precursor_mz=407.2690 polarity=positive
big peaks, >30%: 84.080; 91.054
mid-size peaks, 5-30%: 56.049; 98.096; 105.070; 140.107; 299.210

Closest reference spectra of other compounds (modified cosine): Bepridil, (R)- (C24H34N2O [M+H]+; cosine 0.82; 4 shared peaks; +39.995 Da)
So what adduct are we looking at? [M+H]+
Empirical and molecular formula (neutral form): C26H34N2O2
Double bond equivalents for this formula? 11
Which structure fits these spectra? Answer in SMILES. Cc1cccc(CC(=O)N2CCC(N3CCCC3COCc3ccccc3)CC2)c1
Instrument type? Orbitrap ID-X
CE: NCE 45
